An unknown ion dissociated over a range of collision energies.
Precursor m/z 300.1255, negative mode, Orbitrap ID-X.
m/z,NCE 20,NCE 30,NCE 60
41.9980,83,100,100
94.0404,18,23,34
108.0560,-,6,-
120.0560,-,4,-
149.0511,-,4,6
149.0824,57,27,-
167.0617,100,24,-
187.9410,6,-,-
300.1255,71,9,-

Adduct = [M-H]-
Formula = C15H16FN5O
Smiles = O=C(NCc1ccc(F)cc1)NC1CN(c2cnccn2)C1
